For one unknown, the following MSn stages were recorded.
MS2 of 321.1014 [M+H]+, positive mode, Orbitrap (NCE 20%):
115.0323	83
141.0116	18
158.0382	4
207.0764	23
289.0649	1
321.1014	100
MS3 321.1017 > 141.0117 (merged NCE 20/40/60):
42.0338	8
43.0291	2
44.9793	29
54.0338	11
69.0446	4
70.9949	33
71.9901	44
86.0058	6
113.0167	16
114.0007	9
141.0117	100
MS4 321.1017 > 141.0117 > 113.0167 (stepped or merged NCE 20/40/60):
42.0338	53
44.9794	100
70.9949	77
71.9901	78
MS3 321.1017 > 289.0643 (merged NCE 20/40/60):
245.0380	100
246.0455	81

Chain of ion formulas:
C14H17N4O3S+ -(C9H12N2O2)-> C5H5N2OS+ -(CO)-> C4H5N2S+
C14H17N4O3S+ -(H4N2)-> C14H13N2O3S+
Neutral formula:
C14H16N4O3S
Structure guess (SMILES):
COc1cccc(C=NNC(=O)c2sc(N)nc2C)c1OC
